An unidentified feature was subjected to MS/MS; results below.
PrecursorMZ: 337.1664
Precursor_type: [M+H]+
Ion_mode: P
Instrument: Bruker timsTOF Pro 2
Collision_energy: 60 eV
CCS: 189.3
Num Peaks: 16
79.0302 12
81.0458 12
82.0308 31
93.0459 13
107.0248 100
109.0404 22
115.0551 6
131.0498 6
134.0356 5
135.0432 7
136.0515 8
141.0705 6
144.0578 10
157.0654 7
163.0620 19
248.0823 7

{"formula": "C19H20N4O2", "name": "4-(4-ethoxyphenyl)-1-{3-methyl-[1,2]oxazolo[5,4-d]pyrimidin-4-yl}-1,2,3,6-tetrahydropyridine", "smiles": "CCOc1ccc(C2=CCN(c3ncnc4onc(C)c34)CC2)cc1"}
